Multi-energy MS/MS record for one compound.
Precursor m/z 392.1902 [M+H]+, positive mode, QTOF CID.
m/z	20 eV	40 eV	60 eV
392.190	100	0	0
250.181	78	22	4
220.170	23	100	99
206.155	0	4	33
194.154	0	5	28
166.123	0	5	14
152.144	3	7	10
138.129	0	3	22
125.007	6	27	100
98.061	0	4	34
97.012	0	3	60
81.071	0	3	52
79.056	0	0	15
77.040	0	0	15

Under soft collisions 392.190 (C21H30NO4S+) leads; under hard collisions 125.007 (C6H5OS+) leads.
1. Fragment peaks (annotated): 250.181 C15H24NO2+, 220.170 C14H22NO+, 206.155 C13H20NO+, 194.154 C12H20NO+, 166.123 C10H16NO+, 138.129 C9H16N+, 125.007 C6H5OS+, 98.061 C5H8NO+
2. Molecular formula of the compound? C21H29NO4S
3. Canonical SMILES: O=C(N1CCCC2(CCCC2)C1)C1(S(=O)(=O)c2ccccc2)CCOCC1
